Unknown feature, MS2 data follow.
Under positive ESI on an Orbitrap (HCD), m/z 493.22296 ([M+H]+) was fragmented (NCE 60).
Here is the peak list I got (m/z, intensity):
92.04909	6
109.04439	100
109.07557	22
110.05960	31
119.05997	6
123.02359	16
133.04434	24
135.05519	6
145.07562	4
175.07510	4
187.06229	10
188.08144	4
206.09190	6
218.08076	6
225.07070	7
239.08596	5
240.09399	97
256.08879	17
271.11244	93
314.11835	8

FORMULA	C27H29FN4O4
SMILES	COc1cc2c(cc1OC)C(c1ccc(F)cc1)N(C(=O)NC(C)C(=O)NCc1ccccn1)CC2
